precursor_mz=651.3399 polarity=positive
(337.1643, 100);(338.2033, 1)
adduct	[2M+Na]+
neutral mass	314.1743
formula	C17H22N4O2
fragments	337.1643 C17H22N4NaO2+
instrument	Bruker timsTOF Pro 2
collision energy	20 eV
ccs	240.4
